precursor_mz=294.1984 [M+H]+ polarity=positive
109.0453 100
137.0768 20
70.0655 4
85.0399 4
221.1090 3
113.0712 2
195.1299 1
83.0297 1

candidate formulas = C18H28ClN (+0.3 ppm), C16H24FN3O (+2.7 ppm), C14H29FNO2P (-3.0 ppm), C11H27N5O2S (+8.8 ppm), C13H28FN3OS (-8.8 ppm); 10 CHNOPSFCl formulas within 10 ppm
formula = C16H24FN3O
fragments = 137.0768 C9H10F+; 109.0453 C7H6F+; 85.0399 C3H5N2O+; 70.0655 C4H8N+
groups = secondary amine; urea; benzene ring; pyrrolidine; aryl fluoride
smiles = CCNC(=O)N1CCC(NCC(C)c2ccc(F)cc2)C1
name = N-ethyl-3-{[2-(4-fluorophenyl)propyl]amino}pyrrolidine-1-carboxamide
instrument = Bruker timsTOF Pro 2
collision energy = 40 eV
ccs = 170.2
